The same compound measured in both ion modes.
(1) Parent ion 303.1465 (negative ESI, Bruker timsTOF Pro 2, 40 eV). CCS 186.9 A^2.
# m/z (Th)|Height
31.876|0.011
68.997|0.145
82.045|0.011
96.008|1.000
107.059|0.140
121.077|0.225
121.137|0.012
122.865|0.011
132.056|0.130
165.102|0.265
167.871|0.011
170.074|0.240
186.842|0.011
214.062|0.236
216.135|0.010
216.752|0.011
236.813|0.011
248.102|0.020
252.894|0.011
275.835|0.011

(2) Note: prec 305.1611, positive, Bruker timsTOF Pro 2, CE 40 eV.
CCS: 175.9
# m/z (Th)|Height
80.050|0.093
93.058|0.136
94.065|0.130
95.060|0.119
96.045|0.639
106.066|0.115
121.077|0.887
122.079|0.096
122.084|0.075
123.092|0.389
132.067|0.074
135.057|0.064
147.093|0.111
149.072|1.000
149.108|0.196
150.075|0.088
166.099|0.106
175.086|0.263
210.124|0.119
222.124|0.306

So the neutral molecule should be 304.1538 from 303.1465 as [M-H]-; 304.1538 from 305.1611 as [M+H]+.
Based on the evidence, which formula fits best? C15H20N4O3
Give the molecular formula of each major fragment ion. from the [M-H]- precursor, 214.062 C11H8N3O2-, 165.102 C9H13N2O-, 132.056 C7H6N3-, 121.077 C7H9N2-
Suggested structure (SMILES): C1c2c(nn(C)c2C(=O)NCc2cc(C)no2)C(C)OC1C
